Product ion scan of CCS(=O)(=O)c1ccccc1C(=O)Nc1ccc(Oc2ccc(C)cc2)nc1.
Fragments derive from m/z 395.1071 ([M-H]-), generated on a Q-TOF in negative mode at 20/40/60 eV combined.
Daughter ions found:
- 103.0562 10
- 108.0336 36 = C5H4N2O-
- 195.0121 100 = C9H7O3S-
- 199.0880 32 = C12H11N2O-
- 395.1078 4 = C21H19N2O4S-
Collision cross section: 202.8
